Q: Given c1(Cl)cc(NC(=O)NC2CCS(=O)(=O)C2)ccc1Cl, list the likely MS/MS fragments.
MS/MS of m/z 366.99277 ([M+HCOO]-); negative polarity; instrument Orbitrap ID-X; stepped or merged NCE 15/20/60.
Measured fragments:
320.98704 100
202.97776 28
159.97184 80
123.99528 2
63.96187 4
41.99805 20
